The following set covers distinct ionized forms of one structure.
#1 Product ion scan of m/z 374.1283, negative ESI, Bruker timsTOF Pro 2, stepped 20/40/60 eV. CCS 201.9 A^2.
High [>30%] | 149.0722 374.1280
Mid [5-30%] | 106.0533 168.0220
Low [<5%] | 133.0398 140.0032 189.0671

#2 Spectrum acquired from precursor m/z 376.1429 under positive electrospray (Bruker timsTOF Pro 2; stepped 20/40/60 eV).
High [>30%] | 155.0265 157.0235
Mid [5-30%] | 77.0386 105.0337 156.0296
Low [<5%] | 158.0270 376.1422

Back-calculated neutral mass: 375.1356 from 374.1283 as [M-H]-; 375.1356 from 376.1429 as [M+H]+.
1. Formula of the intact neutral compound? C19H22ClN3O3
2. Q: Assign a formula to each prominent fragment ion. from the [M+H]+ precursor, 155.0265 C8H8ClO+, 105.0337 C7H5O+, 77.0386 C6H5+
3. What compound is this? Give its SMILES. COc1ccc(CN(C)CC(=O)Nc2ccc(NC(C)=O)cc2)cc1Cl
